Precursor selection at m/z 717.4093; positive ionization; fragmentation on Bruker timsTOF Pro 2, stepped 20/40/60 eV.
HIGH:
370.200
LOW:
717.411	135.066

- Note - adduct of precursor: [2M+Na]+
- Anyone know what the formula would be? C20H29NO4
- Substructures: amide, alcohol, benzene ring, pyrrolidine
- Structural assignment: Cc1cc(C)c(OCC(=O)N2CCCC2C2COCCC2O)c(C)c1
